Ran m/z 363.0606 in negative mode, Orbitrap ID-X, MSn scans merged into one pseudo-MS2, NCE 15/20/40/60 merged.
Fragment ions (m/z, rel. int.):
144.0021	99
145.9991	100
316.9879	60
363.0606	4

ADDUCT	[M+Cl]-
FORMULA	C14H20N2O3S2
SMILES	O=C(NCC1CCN(S(=O)(=O)C2CC2)CC1)c1ccsc1
